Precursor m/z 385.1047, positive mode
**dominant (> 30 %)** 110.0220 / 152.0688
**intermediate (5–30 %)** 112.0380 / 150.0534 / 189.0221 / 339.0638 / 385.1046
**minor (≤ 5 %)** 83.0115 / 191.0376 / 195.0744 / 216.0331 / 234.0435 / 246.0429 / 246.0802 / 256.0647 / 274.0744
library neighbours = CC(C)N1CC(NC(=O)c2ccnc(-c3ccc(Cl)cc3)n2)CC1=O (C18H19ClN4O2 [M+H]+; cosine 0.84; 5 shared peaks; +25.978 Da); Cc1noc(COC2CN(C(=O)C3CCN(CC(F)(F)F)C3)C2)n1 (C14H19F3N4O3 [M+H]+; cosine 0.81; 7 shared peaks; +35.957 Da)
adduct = [M+H]+
formula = C17H16ClF3N4O
rdbe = 10
smiles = C1CN(CC(F)(F)F)CC1NC(=O)c1ccnc(-c2ccc(Cl)cc2)n1
instrument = Bruker timsTOF Pro 2
collision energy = 40 eV
ccs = 192.0
